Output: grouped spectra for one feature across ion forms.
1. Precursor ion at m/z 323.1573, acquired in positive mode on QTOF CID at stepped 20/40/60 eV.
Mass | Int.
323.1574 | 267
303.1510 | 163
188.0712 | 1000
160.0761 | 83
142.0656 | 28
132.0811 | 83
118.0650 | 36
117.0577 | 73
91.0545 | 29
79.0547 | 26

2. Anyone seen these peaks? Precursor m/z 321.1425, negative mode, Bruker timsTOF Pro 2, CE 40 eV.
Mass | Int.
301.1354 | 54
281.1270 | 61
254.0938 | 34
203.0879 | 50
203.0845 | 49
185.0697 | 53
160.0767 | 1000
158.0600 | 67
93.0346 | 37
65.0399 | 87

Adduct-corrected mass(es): 322.1500 from 323.1573 as [M+H]+; 322.1498 from 321.1425 as [M-H]-.
formula	C17H20F2N2O2
fragments	from the [M-H]- precursor, 301.1354 C17H18FN2O2-; 281.1270 C17H17N2O2-; 160.0767 C10H10NO-; 158.0600 C10H8NO-; 65.0399 C5H5-
smiles	C(NC(=O)c1ccc2c(c1)CCC(=O)N2C)C1CCCC1(F)F
